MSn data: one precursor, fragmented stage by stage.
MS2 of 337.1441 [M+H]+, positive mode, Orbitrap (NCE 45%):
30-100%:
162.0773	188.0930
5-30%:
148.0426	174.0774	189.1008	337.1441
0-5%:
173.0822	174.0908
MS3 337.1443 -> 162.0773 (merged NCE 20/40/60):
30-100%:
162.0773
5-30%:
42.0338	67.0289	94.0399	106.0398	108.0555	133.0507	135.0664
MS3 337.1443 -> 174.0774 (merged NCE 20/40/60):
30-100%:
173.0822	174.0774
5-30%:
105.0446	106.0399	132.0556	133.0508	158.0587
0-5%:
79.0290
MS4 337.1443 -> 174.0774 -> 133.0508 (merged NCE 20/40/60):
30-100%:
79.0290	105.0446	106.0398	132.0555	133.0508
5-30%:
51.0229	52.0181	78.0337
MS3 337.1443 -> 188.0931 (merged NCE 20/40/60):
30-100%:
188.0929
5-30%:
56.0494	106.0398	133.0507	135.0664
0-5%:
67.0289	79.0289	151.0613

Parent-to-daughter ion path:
C14H21N6O2S+ -(C7H13NO2S)-> C7H8N5+
C14H21N6O2S+ -(C6H13NO2S)-> C8H8N5+ -(C2H3N)-> C6H5N4+
C14H21N6O2S+ -(C5H11NO2S)-> C9H10N5+
1. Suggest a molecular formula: C14H20N6O2S
2. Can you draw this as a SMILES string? CN(CC1CN(c2ncnc3ncn(C)c23)C1)S(=O)(=O)C1CC1
3. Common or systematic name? N-methyl-N-{[1-(7-methyl-7H-purin-6-yl)azetidin-3-yl]methyl}cyclopropanesulfonamide
